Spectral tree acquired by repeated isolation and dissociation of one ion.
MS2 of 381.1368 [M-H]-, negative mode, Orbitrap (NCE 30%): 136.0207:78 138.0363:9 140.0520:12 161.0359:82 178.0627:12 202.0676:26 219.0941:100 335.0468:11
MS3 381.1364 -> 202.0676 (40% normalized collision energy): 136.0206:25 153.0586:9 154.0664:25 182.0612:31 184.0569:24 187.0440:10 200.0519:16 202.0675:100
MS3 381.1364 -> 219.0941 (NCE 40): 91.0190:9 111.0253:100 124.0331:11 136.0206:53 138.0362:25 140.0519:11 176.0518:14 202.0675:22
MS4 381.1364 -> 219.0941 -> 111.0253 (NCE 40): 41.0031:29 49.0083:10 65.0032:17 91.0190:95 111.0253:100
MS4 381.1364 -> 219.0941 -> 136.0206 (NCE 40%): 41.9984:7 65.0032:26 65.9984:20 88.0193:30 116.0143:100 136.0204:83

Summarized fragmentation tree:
C20H18FN4O3- -(C8H9N3O2)-> C12H9FNO-
C20H18FN4O3- -(C8H6N2O2)-> C12H12FN2O- -(C5H9N)-> C7H3FNO-
1. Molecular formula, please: C20H19FN4O3
2. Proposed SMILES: C(NC(=O)c1cccnc1)C(=O)N1CCC(c2noc3cc(F)ccc23)CC1
